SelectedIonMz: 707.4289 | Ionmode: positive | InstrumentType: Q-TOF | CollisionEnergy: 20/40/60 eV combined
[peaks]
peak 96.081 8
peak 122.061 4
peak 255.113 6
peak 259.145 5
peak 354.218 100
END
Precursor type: [2M+H]+
From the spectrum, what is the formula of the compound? C21H27N3O2
Major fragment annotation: 354.218 C21H28N3O2+; 255.113 C15H15N2O2+; 96.081 C6H10N+
Equivalents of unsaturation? 10
Putative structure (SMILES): c1(C)ccc(C(=O)Nc2ccc(C(=O)N3CCCC(C)C3)cc2C)n1C
What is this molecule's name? 1,5-dimethyl-N-[2-methyl-4-(3-methylpiperidine-1-carbonyl)phenyl]-1H-pyrrole-2-carboxamide
